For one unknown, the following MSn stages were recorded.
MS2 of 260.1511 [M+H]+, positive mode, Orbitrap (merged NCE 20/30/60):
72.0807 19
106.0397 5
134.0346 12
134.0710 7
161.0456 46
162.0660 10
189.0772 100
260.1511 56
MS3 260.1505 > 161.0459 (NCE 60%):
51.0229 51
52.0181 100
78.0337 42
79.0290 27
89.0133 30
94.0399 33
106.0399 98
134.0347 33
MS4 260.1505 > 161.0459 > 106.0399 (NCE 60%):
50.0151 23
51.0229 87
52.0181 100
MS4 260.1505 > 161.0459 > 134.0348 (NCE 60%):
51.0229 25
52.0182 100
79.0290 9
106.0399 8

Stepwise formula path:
C13H18N5O+ -(C6H13N)-> C7H5N4O+ -(C2HNO)-> C5H4N3+
C13H18N5O+ -(C6H13N)-> C7H5N4O+ -(CHN)-> C6H4N3O+
1. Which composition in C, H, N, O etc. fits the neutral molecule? C13H17N5O
2. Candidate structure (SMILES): CCn1cc(-c2[nH]ncc2C(=O)N2CCCC2)cn1
